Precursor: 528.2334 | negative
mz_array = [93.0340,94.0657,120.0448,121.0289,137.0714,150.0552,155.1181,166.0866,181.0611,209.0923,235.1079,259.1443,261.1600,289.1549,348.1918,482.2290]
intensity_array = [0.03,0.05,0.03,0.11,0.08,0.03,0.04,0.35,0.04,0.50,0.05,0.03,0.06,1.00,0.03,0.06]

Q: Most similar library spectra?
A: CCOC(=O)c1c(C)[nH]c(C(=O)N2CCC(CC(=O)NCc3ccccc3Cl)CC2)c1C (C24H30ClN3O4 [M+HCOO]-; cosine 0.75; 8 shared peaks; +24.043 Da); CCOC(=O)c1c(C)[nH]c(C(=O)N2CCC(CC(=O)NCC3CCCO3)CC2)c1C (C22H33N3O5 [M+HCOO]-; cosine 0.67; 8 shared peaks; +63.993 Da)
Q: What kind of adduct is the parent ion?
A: [M+HCOO]-
Q: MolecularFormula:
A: C26H33N3O6
Q: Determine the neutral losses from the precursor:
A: CH2O2 (formic acid from the adduct) to 482.2290
Q: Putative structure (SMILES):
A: CCOC(=O)c1c(C)[nH]c(C(=O)N2CCC(C(C)C(=O)NCc3ccc4c(c3)OCO4)CC2)c1C
Q: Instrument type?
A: Orbitrap ID-X
Q: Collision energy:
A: 60% (normalized)
